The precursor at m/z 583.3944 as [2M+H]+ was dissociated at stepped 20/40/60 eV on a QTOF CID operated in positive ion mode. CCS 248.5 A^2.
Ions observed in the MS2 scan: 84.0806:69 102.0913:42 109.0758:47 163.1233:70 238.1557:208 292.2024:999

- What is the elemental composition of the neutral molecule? C16H25N3O2
- Structure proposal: Cc1n[nH]c(C)c1CC(=O)N1CCCC(OCC2CC2)C1
